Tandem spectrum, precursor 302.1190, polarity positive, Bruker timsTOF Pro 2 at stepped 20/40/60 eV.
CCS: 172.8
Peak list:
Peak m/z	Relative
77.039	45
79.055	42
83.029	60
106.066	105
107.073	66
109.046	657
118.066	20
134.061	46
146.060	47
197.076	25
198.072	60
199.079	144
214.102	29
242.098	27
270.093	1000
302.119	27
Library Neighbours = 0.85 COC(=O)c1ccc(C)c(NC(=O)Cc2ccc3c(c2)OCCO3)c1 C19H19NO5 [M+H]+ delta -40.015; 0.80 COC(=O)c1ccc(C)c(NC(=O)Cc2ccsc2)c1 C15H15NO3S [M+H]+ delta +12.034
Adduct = [M+H]+
Neutral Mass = 301.1114
Candidate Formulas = C17H16FNO3 (+1.0 ppm), C12H20ClN5S (-3.6 ppm), C9H15N7O5 (-5.8 ppm), C12H19N3O4S (+7.0 ppm), C12H22F3NS2 (-9.5 ppm); 41 CHNOPSFCl formulas within 10 ppm
Formula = C17H16FNO3
Precursor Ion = C17H17FNO3+
Diagnostic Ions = 109.046 = fluorobenzyl; 77.039 = phenyl
Smiles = COC(=O)c1ccc(C)c(NC(=O)Cc2ccc(F)cc2)c1
